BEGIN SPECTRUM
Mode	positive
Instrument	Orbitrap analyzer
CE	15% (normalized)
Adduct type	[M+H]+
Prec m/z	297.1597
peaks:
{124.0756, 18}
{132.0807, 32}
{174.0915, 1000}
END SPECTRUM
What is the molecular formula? C18H20N2O2. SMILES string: CC(=O)N1CCC(NCc2cccc(O)c2)c2ccccc21.
